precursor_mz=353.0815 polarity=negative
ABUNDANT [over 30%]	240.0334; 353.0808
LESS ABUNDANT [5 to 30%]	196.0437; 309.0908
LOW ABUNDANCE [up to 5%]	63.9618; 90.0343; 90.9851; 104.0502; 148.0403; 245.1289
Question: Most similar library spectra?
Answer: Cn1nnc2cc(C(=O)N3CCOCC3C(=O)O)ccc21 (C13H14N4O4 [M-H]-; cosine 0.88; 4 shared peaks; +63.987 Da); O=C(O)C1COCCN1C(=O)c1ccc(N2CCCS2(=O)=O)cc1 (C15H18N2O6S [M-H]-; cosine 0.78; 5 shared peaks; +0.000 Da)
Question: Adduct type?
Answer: [M-H]-
Question: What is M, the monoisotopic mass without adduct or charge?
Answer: 354.0886
Question: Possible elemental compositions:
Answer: C15H18N2O6S (+0.6 ppm), C17H15N4O3P (+1.7 ppm), C14H20ClFO7 (+1.7 ppm); 124 CHNOPSFCl formulas within 10 ppm
Question: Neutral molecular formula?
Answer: C15H18N2O6S
Question: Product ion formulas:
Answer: 309.0908 C14H17N2O4S-; 240.0334 C10H10NO4S-; 196.0437 C9H10NO2S-; 90.9851 C2H3O2S-; 63.9618 O2S-
Question: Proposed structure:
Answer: O=C(O)C1COCCN1C(=O)c1cccc(N2CCCS2(=O)=O)c1
Question: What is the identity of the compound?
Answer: 4-[3-(1,1-dioxo-1lambda6,2-thiazolidin-2-yl)benzoyl]morpholine-3-carboxylic acid
Question: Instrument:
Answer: Bruker timsTOF Pro 2
Question: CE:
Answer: stepped 20/40/60 eV
Question: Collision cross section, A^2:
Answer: 175.8
